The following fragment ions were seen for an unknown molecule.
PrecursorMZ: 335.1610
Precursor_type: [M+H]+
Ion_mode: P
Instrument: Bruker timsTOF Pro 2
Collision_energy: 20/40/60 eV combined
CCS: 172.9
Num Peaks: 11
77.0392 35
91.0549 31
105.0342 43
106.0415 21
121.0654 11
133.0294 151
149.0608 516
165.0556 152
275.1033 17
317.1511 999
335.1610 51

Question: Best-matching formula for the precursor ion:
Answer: C17H23N2O5+
Question: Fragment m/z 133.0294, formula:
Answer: C8H5O2+
Question: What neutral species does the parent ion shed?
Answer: H2O (water) to 317.1511
Question: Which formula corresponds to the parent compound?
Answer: C17H22N2O5
Question: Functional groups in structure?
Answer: carboxylic acid; amide; lactam; methoxy; benzene ring
Question: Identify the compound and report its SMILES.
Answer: COc1ccc(CNC(=O)C2CC(=O)N(C(C)C)C2)cc1C(=O)O
